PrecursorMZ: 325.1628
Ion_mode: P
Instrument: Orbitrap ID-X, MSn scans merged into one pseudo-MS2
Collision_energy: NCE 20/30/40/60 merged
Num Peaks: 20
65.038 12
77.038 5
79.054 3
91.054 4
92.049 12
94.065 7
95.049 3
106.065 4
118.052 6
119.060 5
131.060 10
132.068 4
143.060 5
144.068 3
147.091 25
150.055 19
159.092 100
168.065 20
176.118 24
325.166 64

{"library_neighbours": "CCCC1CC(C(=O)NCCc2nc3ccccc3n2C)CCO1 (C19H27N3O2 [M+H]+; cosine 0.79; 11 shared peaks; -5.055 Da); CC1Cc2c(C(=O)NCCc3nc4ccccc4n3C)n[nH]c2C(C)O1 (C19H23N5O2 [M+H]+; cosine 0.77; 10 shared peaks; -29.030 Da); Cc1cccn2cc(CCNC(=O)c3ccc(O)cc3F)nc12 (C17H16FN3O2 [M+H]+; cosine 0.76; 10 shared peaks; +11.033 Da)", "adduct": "[M+Na]+", "neutral_mass": "302.1743", "candidate_formulas": "C13H26ClF3N2 (-0.3 ppm), C11H23ClN8 (+0.5 ppm), C15H26O6 (+2.1 ppm), C16H22N4O2 (-2.3 ppm); 9 CHNOPSFCl formulas within 5 ppm", "formula": "C16H22N4O2", "fragments": "176.118 C10H14N3+, 159.092 C10H11N2+, 147.091 C9H11N2+"}
